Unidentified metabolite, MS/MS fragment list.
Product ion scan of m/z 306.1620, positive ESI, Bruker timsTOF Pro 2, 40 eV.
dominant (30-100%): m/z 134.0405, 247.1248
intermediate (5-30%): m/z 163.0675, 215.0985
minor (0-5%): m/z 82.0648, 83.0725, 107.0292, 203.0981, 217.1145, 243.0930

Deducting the [M+H]+ adduct from the precursor gives 306.1620 - 1.0073 = 305.1547 Da.
Formula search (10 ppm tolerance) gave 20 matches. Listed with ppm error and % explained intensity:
C7H22F2N7O2P +2.2 ppm, 97%
C16H20FN3O2 +2.5 ppm, 98%
C11H23N5O3S +8.4 ppm, 98%
The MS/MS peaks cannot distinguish C16H20FN3O2 from C11H23N5O3S. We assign C16H20FN3O2 (+2.5 ppm error, RDBE 8).
Subformula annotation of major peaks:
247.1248 C14H16FN2O+, loss of C2H5NO
215.0985 C13H12FN2+, loss of C3H9NO2
163.0675 C9H8FN2+, loss of C7H13NO2
134.0405 C8H5FN+, loss of C8H16N2O2
107.0292 C7H4F+, loss of C9H17N3O2
Formula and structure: C16H20FN3O2; CNC(=O)C1(COC)CCCN1Cc1cccc(C#N)c1F
